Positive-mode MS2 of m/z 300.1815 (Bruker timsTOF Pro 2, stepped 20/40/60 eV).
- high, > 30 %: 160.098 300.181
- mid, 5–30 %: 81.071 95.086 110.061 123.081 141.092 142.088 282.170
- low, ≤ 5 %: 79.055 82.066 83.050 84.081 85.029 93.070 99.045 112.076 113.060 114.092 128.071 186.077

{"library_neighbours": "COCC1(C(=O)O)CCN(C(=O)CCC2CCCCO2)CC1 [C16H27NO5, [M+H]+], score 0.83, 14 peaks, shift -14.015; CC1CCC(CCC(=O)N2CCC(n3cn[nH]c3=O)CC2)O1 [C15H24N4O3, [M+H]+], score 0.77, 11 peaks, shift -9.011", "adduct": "[M+H]+", "candidate_formulas": "C12H26FNO6 (-0.6 ppm), C15H25NO5 (+3.2 ppm), C9H26N5O4P (+6.6 ppm), C8H22FN7O4 (+8.3 ppm), C10H23F2N5O3 (-8.9 ppm); 16 CHNOPSFCl formulas within 10 ppm", "formula": "C15H25NO5", "smiles": "COCC1(C(=O)O)CCN(C(=O)CCC2CCC(C)O2)C1"}
